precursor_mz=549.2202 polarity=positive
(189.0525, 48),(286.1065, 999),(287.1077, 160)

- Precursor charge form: [2M+Na]+
- Neutral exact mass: 263.1158
- Formula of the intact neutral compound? C14H17NO4
- Can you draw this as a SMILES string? COc1ccccc1CC(=O)N1CCCC1C(=O)O
- MS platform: Bruker timsTOF Pro 2
- Which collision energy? stepped 20/40/60 eV
- Collision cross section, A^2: 212.1
